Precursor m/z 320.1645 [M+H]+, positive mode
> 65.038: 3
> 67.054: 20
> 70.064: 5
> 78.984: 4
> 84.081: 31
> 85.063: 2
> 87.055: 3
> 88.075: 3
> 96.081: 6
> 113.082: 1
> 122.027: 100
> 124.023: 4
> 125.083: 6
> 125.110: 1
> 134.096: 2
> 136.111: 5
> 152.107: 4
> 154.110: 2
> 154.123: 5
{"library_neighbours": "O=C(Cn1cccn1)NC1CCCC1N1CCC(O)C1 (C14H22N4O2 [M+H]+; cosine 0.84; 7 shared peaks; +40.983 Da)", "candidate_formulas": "C13H23ClFN5O (-0.9 ppm), C13H25N3O4S (+2.0 ppm), C15H27Cl2N3 (-3.1 ppm); 30 CHNOPSFCl formulas within 10 ppm", "formula": "C13H25N3O4S", "smiles": "C1CN(C2CCCC2NC(=O)CN(C)S(C)(=O)=O)CC1O", "instrument": "Bruker timsTOF Pro 2", "collision_energy": "60 eV", "ccs": "169.4"}
